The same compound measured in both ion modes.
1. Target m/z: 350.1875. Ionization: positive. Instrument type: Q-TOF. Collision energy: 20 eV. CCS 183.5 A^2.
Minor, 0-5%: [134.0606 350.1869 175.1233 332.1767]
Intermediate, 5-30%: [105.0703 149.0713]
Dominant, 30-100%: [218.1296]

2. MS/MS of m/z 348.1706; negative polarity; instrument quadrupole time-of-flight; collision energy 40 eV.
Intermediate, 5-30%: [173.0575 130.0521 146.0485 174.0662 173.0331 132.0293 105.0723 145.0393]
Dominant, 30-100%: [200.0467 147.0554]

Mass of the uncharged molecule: 349.1802 from 350.1875 as [M+H]+; 349.1779 from 348.1706 as [M-H]-.
Formula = C21H23N3O2
Fragments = from the [M+H]+ precursor, 218.1296 C12H16N3O+, 105.0703 C8H9+
Smiles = Cc1ccc(CC(=O)Nc2c(C)cccc2-c2nc(C(C)C)no2)cc1
